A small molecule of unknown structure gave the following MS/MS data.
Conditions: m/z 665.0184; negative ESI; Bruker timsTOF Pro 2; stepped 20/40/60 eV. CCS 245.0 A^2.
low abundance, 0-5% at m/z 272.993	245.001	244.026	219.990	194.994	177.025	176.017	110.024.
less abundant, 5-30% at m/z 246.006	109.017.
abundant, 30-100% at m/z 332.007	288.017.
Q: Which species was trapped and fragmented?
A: [2M-H]-
Q: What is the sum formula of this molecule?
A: C15H11NO4S2
Q: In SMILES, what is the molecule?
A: O=C(O)c1ccc(C(=O)NC(c2cccs2)c2cccs2)o1
